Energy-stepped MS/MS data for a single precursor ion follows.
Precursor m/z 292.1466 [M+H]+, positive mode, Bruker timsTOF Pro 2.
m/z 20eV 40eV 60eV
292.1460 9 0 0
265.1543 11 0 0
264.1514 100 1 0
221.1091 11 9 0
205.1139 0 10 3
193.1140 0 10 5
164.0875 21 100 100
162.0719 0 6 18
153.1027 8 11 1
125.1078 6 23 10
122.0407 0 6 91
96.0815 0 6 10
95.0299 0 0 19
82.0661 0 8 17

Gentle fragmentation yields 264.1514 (C14H19FN3O+) as the main ion, while stronger fragmentation makes 164.0875 (C10H11FN+) the main ion.
- Assigned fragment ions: 264.1514 C14H19FN3O+, 221.1091 C12H14FN2O+, 193.1140 C11H14FN2+, 164.0875 C10H11FN+, 162.0719 C10H9FN+, 153.1027 C8H13N2O+, 125.1078 C7H13N2+, 122.0407 C7H5FN+
- So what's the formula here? C15H18FN3O2
- Structure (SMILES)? O=C1CN(C2CCCN(c3ccccc3F)C2=O)CCN1
